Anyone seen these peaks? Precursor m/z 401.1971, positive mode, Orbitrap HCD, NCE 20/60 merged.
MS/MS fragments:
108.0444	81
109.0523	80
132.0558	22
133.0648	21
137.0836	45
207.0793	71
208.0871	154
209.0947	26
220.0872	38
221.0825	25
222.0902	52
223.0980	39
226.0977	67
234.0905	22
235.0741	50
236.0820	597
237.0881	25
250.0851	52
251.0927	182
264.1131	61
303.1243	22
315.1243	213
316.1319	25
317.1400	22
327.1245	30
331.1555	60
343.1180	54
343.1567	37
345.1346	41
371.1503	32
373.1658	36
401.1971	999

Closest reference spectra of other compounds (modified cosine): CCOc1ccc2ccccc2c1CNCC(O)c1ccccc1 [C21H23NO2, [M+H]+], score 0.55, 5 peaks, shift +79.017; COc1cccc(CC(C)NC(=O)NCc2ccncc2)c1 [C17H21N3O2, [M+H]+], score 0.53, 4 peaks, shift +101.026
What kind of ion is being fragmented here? [M+H]+
Candidate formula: C24H24N4O2
SMILES: c1(Nc2ccc(OCC)cc2)nc2ccccc2nc1Nc1ccc(OCC)cc1
